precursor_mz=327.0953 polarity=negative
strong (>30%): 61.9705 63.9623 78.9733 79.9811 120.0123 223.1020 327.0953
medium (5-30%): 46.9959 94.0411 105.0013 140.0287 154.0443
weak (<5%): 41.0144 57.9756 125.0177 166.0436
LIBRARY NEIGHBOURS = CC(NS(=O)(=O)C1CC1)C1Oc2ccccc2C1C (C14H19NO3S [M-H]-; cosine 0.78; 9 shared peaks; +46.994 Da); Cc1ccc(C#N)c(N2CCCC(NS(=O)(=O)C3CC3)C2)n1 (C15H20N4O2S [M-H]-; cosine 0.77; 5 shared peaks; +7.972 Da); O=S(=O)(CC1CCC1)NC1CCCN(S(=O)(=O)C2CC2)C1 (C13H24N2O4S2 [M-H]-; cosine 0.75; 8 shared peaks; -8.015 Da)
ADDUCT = [M-H]-
NEUTRAL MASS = 328.1028
FORMULA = C13H20N4O2S2
FRAGMENTS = 223.1020 C10H15N4S-, 140.0287 C5H6N3S-, 120.0123 C3H6NO2S-, 105.0013 C3H5O2S-, 79.9811 H2NO2S-, 78.9733 HNO2S-, 63.9623 O2S-, 61.9705 NOS-
GROUPS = sulfonamide, thioether, piperidine, pyrimidine
SMILES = CSc1nccc(N2CCCC(NS(=O)(=O)C3CC3)C2)n1
INSTRUMENT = Orbitrap ID-X, MSn scans merged into one pseudo-MS2
COLLISION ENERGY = stepped or merged NCE 20/40/45/60
